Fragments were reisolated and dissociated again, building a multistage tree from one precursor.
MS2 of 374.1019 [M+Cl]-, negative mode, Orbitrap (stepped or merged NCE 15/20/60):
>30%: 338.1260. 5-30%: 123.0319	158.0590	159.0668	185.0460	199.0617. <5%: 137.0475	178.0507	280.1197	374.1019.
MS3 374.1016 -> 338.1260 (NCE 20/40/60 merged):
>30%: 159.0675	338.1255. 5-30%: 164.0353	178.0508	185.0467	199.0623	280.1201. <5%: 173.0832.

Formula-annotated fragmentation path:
C17H17ClN5O3- -(ClH)-> C17H16N5O3-
Formula: C17H17N5O3
Smiles: COc1cn(CC(=O)Nc2cccc(-c3ncn[nH]3)c2)c(C)cc1=O
